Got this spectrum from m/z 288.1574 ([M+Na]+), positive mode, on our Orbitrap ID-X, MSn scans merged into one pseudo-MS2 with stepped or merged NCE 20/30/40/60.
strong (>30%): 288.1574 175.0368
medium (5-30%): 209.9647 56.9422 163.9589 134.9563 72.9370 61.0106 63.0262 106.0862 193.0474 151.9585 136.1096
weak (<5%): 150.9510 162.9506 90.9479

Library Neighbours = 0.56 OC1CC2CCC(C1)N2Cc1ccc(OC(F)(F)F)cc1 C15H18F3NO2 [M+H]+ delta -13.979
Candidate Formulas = C8H23N7OS (-1.1 ppm), C15H23NO3 (+1.5 ppm), C10H24ClN5O (+4.7 ppm); 5 CHNOPSFCl formulas within 5 ppm
Formula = C15H23NO3
Fragments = 175.0368 C8H8NaO3+, 136.1096 C7H15NNa+
Groups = carboxylic acid, amide
Smiles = CC1CCC(NC(=O)C2CC=CCC2C(=O)O)CC1
